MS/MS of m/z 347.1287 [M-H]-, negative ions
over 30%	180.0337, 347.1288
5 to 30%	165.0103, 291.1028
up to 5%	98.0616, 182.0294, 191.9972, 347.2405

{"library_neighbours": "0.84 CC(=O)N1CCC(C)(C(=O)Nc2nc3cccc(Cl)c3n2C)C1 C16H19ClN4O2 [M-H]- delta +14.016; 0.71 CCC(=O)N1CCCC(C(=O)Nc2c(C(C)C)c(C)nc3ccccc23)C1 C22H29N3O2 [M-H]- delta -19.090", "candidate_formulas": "C17H21ClN4O2 (+1.9 ppm), C23H21FS (+3.4 ppm), C20H19F3O2 (+6.5 ppm), C20H17FN4O (-7.6 ppm), C13H17ClN10 (+9.6 ppm); 83 CHNOPSFCl formulas within 10 ppm", "formula": "C17H21ClN4O2", "rdbe": "9", "groups": "amide; benzene ring; piperidine; imidazole; aryl chloride", "smiles": "CCC(=O)N1CCCC(C(=O)Nc2nc3cccc(Cl)c3n2C)C1", "instrument": "Bruker timsTOF Pro 2", "collision_energy": "20/40/60 eV combined", "ccs": "183.8"}
